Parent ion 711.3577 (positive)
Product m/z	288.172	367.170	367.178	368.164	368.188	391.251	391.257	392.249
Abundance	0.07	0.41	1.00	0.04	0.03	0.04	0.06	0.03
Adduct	[2M+Na]+
Formula	C18H24N4O3
Instrument	Bruker timsTOF Pro 2
Collision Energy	20 eV
Ccs	257.1
